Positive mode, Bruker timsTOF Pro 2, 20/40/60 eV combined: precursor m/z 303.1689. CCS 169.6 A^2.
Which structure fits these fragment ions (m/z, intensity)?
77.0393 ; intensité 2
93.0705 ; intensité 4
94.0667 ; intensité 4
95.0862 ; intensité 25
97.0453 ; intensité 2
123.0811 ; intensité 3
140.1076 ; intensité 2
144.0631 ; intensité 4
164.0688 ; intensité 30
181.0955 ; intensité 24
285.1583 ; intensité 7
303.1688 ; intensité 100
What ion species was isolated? [M+H]+. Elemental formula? C15H21F3N2O. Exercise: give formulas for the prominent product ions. 181.0955 C7H12F3N2+, 164.0688 C7H9F3N+, 95.0862 C7H11+. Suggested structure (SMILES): C1C(C(=O)NCC23CNCC2(C(F)(F)F)C3)CC12CCC2.
